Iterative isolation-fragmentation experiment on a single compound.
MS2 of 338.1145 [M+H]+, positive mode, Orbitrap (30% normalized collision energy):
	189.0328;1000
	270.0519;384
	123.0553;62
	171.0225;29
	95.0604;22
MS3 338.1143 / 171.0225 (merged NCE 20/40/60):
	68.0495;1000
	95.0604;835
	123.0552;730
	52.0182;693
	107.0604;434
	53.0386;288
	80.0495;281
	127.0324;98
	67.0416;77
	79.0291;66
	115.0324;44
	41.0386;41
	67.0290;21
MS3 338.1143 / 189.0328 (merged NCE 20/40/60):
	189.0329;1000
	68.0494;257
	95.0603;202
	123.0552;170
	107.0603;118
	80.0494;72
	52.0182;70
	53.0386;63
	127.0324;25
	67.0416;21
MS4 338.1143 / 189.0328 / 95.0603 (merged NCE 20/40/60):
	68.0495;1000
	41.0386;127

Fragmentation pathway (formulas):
C13H19F3N3O2S+, minus C7H12F3N gives C6H7N2O2S+
- Deduce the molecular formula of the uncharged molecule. C13H18F3N3O2S
- In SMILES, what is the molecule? O=S(=O)(c1cnc2n1CCC2)N(CC(F)(F)F)C1CCCC1
